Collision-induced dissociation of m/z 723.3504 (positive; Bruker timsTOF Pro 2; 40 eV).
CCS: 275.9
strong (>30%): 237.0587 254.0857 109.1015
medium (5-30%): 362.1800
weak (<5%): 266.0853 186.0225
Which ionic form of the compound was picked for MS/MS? [2M+H]+
Neutral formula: C20H27NO3S
Which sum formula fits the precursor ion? C40H55N2O6S2+
What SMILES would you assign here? O=C(NCC1(C2CC2)CCC1)c1ccc(S(=O)(=O)C2CCCC2)cc1
